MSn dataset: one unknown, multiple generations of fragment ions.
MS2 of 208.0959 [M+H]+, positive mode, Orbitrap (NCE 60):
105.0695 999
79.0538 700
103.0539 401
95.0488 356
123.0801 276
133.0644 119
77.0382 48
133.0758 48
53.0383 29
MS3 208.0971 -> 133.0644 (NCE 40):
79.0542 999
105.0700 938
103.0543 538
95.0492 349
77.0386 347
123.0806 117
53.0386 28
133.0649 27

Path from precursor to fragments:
C11H14NO3+ -(C2H5NO2)-> C9H9O+
formula: C11H13NO3
smiles: Cc1cc(C)cc(C(=O)NCC(=O)O)c1
name: 3,5-dimethylbenzoic acid glycine
